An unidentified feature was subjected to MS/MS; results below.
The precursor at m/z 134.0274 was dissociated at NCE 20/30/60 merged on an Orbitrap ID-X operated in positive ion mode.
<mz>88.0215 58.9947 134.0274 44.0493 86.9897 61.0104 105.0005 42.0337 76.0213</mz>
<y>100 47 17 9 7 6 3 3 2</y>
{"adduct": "[M+H]+", "neutral_mass": "133.0197", "precursor_ion": "C4H8NO2S+", "fragments": "88.0215 C3H6NS+; 86.9897 C3H3OS+; 61.0104 C2H5S+; 58.9947 C2H3S+; 44.0493 C2H6N+", "neutral_losses": "CH2O2 (formic acid (or H2O + CO)) to 88.0215, C2H5NO2 (glycine) to 58.9947", "formula": "C4H7NO2S", "rdbe": "2", "class": "Organic acids and derivatives / Carboxylic acids and derivatives", "groups": "carboxylic acid, secondary amine, thioether", "smiles": "O=C(O)C1CSCN1", "name": "Timonacic"}
